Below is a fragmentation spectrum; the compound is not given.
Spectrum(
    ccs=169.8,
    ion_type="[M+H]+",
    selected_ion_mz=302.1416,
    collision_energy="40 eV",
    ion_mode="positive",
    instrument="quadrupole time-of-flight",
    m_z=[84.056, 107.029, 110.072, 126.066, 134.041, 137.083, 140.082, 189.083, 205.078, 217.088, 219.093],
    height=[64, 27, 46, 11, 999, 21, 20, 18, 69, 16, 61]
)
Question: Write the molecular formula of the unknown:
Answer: C15H16FN5O
Question: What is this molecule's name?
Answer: 3-fluoro-4-{[2-(4-methyl-4H-1,2,4-triazol-3-yl)morpholin-4-yl]methyl}benzonitrile
Question: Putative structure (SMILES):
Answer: Cn1cnnc1C1CN(Cc2ccc(C#N)cc2F)CCO1
